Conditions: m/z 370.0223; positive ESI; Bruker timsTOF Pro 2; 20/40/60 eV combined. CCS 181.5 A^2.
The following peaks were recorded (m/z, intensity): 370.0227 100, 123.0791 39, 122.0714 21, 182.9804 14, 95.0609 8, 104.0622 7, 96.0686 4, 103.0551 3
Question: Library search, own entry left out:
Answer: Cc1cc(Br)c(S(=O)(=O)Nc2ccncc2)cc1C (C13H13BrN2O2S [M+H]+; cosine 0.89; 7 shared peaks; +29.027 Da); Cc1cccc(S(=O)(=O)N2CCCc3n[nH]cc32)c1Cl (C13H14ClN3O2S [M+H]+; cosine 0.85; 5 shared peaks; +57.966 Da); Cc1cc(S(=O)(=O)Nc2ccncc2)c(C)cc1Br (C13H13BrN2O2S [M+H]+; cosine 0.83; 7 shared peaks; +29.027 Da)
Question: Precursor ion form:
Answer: [M+H]+
Question: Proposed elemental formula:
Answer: C14H16BrN3O2S
Question: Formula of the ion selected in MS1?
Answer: C14H17BrN3O2S+
Question: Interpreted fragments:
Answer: 182.9804 C8H8Br+, 122.0714 C6H8N3+, 104.0622 C8H8+, 103.0551 C8H7+, 96.0686 C5H8N2+, 95.0609 C5H7N2+
Question: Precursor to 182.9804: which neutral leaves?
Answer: C6H9N3O2S
Question: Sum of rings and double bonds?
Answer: 8
Question: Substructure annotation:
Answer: sulfonamide, benzene ring, pyrazole, aryl bromide
Question: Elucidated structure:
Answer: Cc1cc(S(=O)(=O)N2CCCc3n[nH]cc32)c(C)cc1Br
